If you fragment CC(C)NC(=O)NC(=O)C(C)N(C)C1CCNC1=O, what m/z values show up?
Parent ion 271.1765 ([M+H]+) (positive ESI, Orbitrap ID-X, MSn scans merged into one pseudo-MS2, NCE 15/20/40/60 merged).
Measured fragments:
BEGIN PEAKS
42.0339   0.05
56.0495   0.09
57.0573   0.06
58.0651   0.17
82.0651   0.02
84.0808   0.17
96.0808   0.03
113.1074   0.09
124.0757   0.06
141.1022   1.00
212.1031   0.40
END PEAKS
